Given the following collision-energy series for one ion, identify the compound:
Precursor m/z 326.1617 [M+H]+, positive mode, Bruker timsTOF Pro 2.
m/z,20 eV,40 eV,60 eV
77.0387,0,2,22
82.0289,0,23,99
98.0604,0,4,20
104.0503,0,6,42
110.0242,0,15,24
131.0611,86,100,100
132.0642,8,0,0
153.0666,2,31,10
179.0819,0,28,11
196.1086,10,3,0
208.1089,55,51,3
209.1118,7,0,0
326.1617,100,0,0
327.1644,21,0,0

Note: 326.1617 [C17H20N5O2+] is the top peak at low CE, replaced by 131.0611 [C8H7N2+] once the energy is high.
- Assigned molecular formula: C17H19N5O2
- Structure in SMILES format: c1(CN2CCN(C(=O)c3cc(C)no3)CC2)nc2ccccc2[nH]1
